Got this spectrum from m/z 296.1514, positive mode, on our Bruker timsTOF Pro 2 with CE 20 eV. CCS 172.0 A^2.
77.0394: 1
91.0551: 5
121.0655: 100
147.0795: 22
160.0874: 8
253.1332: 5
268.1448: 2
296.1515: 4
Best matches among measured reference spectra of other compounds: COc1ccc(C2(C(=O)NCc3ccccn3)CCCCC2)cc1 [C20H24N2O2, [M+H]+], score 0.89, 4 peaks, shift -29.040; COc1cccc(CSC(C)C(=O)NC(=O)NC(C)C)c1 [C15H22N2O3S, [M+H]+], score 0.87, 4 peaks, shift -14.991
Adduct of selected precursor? [M+H]+
Neutral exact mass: 295.1433
Possible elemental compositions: C13H18FN5O2 (-1.1 ppm), C16H17N5O (+2.8 ppm), C15H22ClN3O (-3.4 ppm), C11H23FN3O3P (-6.7 ppm); 20 CHNOPSFCl formulas within 10 ppm
Assigned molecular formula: C16H17N5O
Assign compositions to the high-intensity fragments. 121.0655 C8H9O+; 91.0551 C7H7+
What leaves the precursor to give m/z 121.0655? C8H9N5
Marker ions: 91.0551 = benzyl/tropylium
SMILES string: COc1cccc(CNc2cccc(-n3nnnc3C)c2)c1
